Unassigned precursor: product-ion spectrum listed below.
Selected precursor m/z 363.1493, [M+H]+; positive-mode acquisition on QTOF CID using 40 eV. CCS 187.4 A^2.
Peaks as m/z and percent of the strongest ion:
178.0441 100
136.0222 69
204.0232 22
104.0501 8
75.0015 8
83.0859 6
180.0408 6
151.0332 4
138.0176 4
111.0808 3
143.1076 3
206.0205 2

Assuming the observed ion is [M+H]+, M is 363.1493 - 1.0073 = 362.1420 Da.
With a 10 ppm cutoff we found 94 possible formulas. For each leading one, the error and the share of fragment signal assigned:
C14H23FN4O4S -1.1 ppm, 99%
C17H22N4O3S +2.1 ppm, 99%
C15H27N2O4PS -2.5 ppm, 99%
C13H26F3N2O2PS +4.3 ppm, 100%
Coverage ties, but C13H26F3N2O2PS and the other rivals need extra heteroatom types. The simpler C17H22N4O3S is right (+2.1 ppm; RDBE 9).
Identify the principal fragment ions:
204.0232 C9H6N3OS+, loss of C8H17NO2
178.0441 C8H8N3S+, loss of C9H15NO3
111.0808 C7H11O+, loss of C10H12N4O2S
104.0501 C7H6N+, loss of C10H17N3O3S
83.0859 C6H11+, loss of C11H12N4O3S
These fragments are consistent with methyl 3-ethyl-3-{[(3-phenyl-1,2,4-thiadiazol-5-yl)carbamoyl]amino}pentanoate, C17H22N4O3S (CCC(CC)(CC(=O)OC)NC(=O)Nc1nc(-c2ccccc2)ns1).
